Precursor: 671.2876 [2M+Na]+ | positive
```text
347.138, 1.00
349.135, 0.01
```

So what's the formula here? C16H21FN2O4
Which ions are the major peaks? 347.138 C16H21FN2NaO4+
Instrument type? Bruker timsTOF Pro 2
Collision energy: 60 eV
CCS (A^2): 246.8
